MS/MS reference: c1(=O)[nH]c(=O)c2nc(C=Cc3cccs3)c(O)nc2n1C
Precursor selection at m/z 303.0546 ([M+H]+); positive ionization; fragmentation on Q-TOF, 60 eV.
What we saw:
77.0393	7
83.0242	4
97.0112	5
104.0499	14
109.0114	28	C6H5S+
121.0113	55
134.0070	13
135.0142	9
136.0225	100
146.0067	19
148.0224	24
161.0176	15
173.0182	5
175.0334	9
176.0181	4
188.0290	7
189.0130	6
203.0285	7
216.0235	35
